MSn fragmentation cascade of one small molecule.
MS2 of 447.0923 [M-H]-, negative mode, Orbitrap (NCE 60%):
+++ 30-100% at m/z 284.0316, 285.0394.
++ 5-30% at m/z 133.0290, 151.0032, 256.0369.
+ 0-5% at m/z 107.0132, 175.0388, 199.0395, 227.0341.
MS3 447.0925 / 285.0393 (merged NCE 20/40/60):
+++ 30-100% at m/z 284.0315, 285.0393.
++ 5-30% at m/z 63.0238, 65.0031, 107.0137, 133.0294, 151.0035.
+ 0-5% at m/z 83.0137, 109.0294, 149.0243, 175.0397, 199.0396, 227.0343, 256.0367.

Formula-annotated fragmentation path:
C21H19O11-, minus C6H10O5 gives C15H9O6-
formula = C21H20O11
name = Cynaroside
smiles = C1(Oc2cc(O)c3c(=O)cc(-c4ccc(O)c(O)c4)oc3c2)OC(CO)C(O)C(O)C1O
